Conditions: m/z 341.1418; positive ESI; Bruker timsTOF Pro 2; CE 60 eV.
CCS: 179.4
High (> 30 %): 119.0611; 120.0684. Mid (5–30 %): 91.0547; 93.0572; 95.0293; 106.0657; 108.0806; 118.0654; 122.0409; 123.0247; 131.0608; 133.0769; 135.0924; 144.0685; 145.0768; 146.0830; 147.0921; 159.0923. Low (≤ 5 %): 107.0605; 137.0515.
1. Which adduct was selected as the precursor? [M+H]+
2. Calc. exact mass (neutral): 340.1336
3. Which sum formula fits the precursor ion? C18H18FN4O2+
4. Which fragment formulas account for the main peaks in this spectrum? 147.0921 C9H11N2+, 146.0830 C9H10N2+, 144.0685 C9H8N2+, 131.0608 C8H7N2+, 120.0684 C7H8N2+, 108.0806 C7H10N+, 95.0293 C6H4F+, 91.0547 C7H7+
5. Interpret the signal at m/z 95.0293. C6H4F+
6. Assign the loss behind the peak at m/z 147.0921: C9H7FN2O2
7. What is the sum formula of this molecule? C18H17FN4O2
8. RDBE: 12
9. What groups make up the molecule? amide; aniline nitrogen; benzene ring; aryl fluoride
10. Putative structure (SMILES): c1(N(C)C(C)=O)ccccc1NCc1nnc(-c2ccc(F)cc2)o1
